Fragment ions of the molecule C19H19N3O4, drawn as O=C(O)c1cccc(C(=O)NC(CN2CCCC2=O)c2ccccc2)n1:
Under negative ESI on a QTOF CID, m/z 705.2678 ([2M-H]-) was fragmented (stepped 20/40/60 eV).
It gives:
abundant (> 30 %): [223.0878 [C14H11N2O-]	308.1417 [C18H18N3O2-]	352.1307 [C19H18N3O4-]]
less abundant (5–30 %): [84.0462 [C4H6NO-]]
low abundance (≤ 5 %): [120.0449]
Ion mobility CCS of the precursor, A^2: 262.4
